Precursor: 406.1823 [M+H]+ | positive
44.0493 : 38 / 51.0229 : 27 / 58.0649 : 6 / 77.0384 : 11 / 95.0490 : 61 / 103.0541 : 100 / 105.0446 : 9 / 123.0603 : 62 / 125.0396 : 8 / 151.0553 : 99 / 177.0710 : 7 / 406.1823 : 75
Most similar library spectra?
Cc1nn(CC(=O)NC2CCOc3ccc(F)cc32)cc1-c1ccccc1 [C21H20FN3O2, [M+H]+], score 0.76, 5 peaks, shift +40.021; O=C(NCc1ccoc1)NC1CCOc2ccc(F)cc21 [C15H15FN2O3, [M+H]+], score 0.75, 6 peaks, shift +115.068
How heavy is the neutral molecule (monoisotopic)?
405.1752
Which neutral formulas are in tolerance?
C22H25F2NO4 (-0.3 ppm), C12H32ClN7O2S2 (+0.7 ppm), C14H29F2N3O6S (+1.3 ppm), C18H32NO5PS (+2.8 ppm), C15H30F3N3O2S2 (+4.6 ppm); 56 CHNOPSFCl formulas within 5 ppm
Neutral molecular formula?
C22H25F2NO4
Identify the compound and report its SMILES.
OC(CNCC(O)C1CCc2cc(F)ccc2O1)C1CCc2cc(F)ccc2O1
Putative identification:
Levonebivolol
MS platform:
Orbitrap ID-X, MSn scans merged into one pseudo-MS2
Collision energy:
NCE 20/40/45/60 merged
